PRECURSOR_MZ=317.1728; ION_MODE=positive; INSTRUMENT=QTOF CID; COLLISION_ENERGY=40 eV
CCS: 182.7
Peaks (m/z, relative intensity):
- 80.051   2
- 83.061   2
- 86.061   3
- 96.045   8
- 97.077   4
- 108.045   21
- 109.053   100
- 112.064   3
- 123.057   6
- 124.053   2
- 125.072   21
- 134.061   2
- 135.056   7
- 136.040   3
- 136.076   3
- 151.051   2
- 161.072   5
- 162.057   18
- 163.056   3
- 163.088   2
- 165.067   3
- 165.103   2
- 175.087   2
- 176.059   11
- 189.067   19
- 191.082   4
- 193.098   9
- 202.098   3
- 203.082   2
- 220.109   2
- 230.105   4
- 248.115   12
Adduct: [M+H]+. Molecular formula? C15H20N6O2. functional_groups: amide; secondary amine; pyridine; pyrrolidine. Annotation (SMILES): C(=O)(NCc1cc(OC2CCNC2)ccn1)c1nnn(C)c1C. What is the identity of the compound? 1,5-dimethyl-N-{[4-(pyrrolidin-3-yloxy)pyridin-2-yl]methyl}-1H-1,2,3-triazole-4-carboxamide.
